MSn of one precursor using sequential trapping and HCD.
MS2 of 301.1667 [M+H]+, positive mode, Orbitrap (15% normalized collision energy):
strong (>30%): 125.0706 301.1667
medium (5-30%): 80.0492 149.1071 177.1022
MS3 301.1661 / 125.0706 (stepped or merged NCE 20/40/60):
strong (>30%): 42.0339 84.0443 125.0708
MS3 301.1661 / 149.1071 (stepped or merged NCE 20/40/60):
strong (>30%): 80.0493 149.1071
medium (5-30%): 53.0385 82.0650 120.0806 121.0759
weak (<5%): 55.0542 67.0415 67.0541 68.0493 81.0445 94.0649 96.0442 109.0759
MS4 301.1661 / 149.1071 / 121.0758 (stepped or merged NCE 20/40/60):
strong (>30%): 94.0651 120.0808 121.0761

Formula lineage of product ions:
C16H21N4O2+, minus C10H12N2O gives C6H9N2O+
C16H21N4O2+, minus C7H8N2O2 gives C9H13N2+, minus C2H4 gives C7H9N2+
Question: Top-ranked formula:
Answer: C16H20N4O2
Question: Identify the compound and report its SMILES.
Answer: Cc1cc(OC2CCN(C(=O)Cn3cccc3)C2)nc(C)n1
